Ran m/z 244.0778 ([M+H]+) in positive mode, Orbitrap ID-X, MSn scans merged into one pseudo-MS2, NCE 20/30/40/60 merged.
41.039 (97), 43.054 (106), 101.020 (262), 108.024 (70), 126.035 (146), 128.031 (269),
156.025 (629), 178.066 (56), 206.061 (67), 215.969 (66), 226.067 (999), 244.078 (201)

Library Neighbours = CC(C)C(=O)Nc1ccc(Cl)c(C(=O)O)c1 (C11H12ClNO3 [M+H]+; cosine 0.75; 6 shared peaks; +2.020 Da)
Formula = C11H11F2NO3
Fragments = 226.067 C11H10F2NO2+; 156.025 C7H4F2NO+; 128.031 C6H4F2N+
Rdbe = 6
Smiles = CC(C)C(=O)Nc1cc(C(=O)O)c(F)cc1F
